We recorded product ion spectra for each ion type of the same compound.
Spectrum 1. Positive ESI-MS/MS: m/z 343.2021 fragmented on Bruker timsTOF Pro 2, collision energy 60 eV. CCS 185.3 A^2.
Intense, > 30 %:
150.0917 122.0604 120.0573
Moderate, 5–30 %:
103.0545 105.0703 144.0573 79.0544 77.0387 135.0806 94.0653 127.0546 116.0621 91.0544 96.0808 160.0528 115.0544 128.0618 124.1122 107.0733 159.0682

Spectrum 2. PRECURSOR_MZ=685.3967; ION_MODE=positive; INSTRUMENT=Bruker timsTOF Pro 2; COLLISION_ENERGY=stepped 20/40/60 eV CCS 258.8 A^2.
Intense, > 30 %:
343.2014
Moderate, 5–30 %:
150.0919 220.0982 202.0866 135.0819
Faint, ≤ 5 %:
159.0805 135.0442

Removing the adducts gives 342.1948 from 343.2021 as [M+H]+; 342.1947 from 685.3967 as [2M+H]+.
Q: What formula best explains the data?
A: C20H26N2O3
Q: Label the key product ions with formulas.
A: from the [2M+H]+ precursor, 343.2014 C20H27N2O3+, 220.0982 C12H14NO3+, 202.0866 C12H12NO2+, 150.0919 C9H12NO+, 135.0819 C9H11O+
Q: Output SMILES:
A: CCn1c(C)cc(C(=O)N2CC(O)CC2c2cccc(OC)c2)c1C
